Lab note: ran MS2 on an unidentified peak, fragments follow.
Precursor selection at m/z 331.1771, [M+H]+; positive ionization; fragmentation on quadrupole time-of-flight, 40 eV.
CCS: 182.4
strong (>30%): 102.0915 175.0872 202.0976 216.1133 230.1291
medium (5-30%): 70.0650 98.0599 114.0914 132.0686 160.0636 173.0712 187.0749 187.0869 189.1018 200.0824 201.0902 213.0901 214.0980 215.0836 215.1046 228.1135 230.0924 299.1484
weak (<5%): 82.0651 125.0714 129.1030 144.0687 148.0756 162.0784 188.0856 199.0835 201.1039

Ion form [M+H]+; neutral M computed as 331.1771 - 1.0073 = 330.1698.
Formula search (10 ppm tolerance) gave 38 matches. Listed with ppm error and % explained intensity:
C17H22N4O3 +1.9 ppm, 98%
C9H26N6O5S +3.9 ppm, 69%
C11H23N8O2P +5.0 ppm, 90%
C17H22F4N2 -6.3 ppm, 76%
C10H19FN10O2 +6.6 ppm, 92%
Formula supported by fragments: C17H22N4O3, +1.9 ppm, RDBE 9.
Candidate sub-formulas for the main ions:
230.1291 C13H16N3O+, loss of C4H7NO2
216.1133 C12H14N3O+, loss of C5H9NO2
202.0976 C11H12N3O+, loss of C6H11NO2
175.0872 C10H11N2O+, loss of C7H12N2O2
102.0915 C5H12NO+, loss of C12H11N3O2
Fragmentation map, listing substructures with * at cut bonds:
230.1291 *CCN(C*)c1nc2ccc(OC)cc2nc1C
175.0872 *c1nc2ccc(OC)cc2nc1C
102.0915 *CCN(*)CCOC
In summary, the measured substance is c1cc(OC)cc2nc(C)c(N3CCN(CCOC)C(=O)C3)nc12, of composition C17H22N4O3.
